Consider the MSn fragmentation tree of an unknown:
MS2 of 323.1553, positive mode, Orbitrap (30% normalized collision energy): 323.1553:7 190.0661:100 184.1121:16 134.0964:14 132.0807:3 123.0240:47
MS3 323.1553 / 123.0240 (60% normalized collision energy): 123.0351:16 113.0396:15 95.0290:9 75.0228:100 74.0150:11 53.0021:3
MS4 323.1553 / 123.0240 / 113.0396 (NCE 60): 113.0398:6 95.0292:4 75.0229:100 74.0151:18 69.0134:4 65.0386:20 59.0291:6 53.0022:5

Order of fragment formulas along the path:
C20H20FN2O+, minus C13H16N2 gives C7H4FO+
Determine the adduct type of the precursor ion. [M+H]+. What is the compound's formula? C20H19FN2O. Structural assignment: O=C(NCC#CCN1CCc2ccccc2C1)c1cccc(F)c1.
